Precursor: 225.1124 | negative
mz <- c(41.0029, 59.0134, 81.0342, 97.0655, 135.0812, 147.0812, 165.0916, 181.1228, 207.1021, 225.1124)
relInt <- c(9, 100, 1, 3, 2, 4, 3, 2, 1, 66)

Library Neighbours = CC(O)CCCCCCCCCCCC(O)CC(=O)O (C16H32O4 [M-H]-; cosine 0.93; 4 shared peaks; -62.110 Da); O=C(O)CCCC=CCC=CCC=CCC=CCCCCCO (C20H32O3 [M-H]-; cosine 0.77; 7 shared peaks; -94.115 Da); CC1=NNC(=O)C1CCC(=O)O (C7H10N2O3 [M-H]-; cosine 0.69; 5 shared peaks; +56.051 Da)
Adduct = [M-H]-
Formula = C12H18O4
Np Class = Fatty acids / Octadecanoids
Smiles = O=C(O)CC1CCC(=O)C1CC=CCCO
Name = 12-hydroxyjasmonic acid
Reported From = Solanum tuberosum, Solanum lycopersicum and 3 more
Instrument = Orbitrap ID-X
Collision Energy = NCE 20/30/60 merged
